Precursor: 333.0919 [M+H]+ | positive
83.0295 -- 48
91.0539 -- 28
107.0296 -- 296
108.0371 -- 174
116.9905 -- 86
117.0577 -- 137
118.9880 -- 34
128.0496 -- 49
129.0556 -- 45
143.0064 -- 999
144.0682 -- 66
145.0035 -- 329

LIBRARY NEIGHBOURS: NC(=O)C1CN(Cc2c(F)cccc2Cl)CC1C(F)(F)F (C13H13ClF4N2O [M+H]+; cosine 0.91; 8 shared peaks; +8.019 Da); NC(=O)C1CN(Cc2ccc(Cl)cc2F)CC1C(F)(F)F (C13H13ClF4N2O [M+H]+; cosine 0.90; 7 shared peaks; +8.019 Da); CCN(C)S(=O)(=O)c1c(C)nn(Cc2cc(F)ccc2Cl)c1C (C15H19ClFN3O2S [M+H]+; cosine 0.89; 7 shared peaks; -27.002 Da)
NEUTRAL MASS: 332.0840
FORMULA: C16H14ClFN4O
FRAGMENTS: 143.0064 C7H5ClF+; 108.0371 C7H5F+; 107.0296 C7H4F+
SMILES: OCc1cn(-c2ccc(NCc3ccc(F)c(Cl)c3)cc2)nn1
INSTRUMENT: Bruker timsTOF Pro 2
COLLISION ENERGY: 60 eV
CCS: 186.2
